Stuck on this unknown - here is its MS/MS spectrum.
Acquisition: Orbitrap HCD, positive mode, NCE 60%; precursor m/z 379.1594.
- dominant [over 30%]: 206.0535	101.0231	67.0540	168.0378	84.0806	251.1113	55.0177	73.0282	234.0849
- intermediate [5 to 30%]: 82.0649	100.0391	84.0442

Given [M+H]+, one obtains M = 379.1594 - 1.0073 = 378.1521 Da.
Only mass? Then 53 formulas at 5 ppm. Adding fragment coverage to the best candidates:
C17H25ClF2N2O3 -0.1 ppm, 100%
C15H21F3N4O4 +1.7 ppm, 100%
C13H18N10O4 +2.3 ppm, 100%
C13H26N6O3S2 +3.6 ppm, 100%
Both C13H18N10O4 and C15H21F3N4O4 rationalize the MS/MS pattern to the same extent, and the correct formula is C15H21F3N4O4 (+1.7 ppm, RDBE 6).
So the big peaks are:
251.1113 C9H14F3N4O+, loss of C6H8O3
206.0535 C7H7F3N3O+, loss of C8H15NO3
168.0378 C4H5F3N3O+, loss of C11H17NO3
101.0231 C4H5O3+, loss of C11H17F3N4O
84.0806 C5H10N+, loss of C10H12F3N3O4; tetrahydropyridinium (piperidine type)
67.0540 C5H7+, loss of C10H15F3N4O4
55.0177 C3H3O+, loss of C12H19F3N4O3
Structural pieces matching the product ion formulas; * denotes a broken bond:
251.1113 *N1CCC(n2nc(C(F)(F)F)n(C)c2=O)CC1
168.0378 *n1nc(C(F)(F)F)n(C)c1=O
101.0231 *OC(=O)CCC(*)=O
84.0806 *C1CCN(*)CC1
Match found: C15H21F3N4O4 / CCOC(=O)CCC(=O)N1CCC(n2nc(C(F)(F)F)n(C)c2=O)CC1
